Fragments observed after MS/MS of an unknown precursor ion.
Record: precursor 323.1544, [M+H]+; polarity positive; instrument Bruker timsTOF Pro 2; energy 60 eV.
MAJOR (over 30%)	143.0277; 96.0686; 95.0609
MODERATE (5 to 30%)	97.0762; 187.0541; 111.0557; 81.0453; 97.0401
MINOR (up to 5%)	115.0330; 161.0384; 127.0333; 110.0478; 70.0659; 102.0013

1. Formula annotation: C15H22N4O2S
2. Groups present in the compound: imidazole; pyrazole
3. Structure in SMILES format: Cc1nc(S(=O)(=O)CCn2cccn2)n(C2CCCC2)c1C
